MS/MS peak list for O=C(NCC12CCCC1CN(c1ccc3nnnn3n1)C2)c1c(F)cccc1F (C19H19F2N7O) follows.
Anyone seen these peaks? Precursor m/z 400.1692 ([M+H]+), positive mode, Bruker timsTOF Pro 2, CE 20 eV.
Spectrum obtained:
141.014:5[C7H3F2O+] 158.041:2[C7H6F2NO+] 160.113:3 175.123:5 187.124:10 250.105:4[C14H14F2NO+] 279.130:6[C15H17F2N2O+] 317.147:13 344.157:100 400.170:90[C19H20F2N7O+]
CCS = 190.6
